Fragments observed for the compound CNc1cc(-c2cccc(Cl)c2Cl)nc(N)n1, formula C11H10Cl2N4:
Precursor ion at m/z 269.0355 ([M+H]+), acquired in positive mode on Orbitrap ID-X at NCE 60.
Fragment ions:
strong (>30%): 56.0495 81.0446 82.0399 171.9716 209.9873 227.0139 252.0091 [C11H8Cl2N3+] 269.0357 [C11H11Cl2N4+]
medium (5-30%): 54.0338 57.0447 170.9763 185.9872 195.9716 213.9824
weak (<5%): 41.0261 43.0291 161.0026 197.9873 211.9904 212.9983
